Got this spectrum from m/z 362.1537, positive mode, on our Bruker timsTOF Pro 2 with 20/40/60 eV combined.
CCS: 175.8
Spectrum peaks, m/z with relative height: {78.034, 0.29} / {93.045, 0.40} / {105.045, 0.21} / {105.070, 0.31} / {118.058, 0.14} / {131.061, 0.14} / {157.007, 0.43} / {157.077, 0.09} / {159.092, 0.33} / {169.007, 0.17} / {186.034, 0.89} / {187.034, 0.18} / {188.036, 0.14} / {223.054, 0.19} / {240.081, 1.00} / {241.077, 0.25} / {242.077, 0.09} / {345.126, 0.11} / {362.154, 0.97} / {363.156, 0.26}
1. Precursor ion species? [M+H]+
2. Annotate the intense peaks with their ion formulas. 159.092 C10H11N2+, 157.007 C5H5N2O2S+, 105.070 C8H9+, 93.045 C5H5N2+, 78.034 C5H4N+
3. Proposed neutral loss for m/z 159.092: C8H13NO3S
4. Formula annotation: C18H23N3O3S
5. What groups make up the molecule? sulfonamide, benzene ring, pyridine, piperidine
6. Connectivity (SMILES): NS(=O)(=O)c1cccnc1N1CCC(OCCc2ccccc2)CC1
